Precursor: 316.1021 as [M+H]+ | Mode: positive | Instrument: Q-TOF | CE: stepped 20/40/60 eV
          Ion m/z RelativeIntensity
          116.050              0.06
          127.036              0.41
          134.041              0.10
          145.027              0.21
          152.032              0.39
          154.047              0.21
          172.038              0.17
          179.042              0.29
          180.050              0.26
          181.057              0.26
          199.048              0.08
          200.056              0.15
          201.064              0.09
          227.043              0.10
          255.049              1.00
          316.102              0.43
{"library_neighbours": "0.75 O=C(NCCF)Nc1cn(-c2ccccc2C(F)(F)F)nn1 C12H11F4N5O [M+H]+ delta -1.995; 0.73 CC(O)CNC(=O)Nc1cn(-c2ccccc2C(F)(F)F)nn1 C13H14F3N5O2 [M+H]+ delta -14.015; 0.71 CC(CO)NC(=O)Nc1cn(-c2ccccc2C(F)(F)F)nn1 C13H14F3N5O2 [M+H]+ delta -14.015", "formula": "C12H12F3N5O2", "name": "3-ethoxy-1-{1-[2-(trifluoromethyl)phenyl]-1H-1,2,3-triazol-4-yl}urea", "smiles": "CCONC(=O)Nc1cn(-c2ccccc2C(F)(F)F)nn1"}
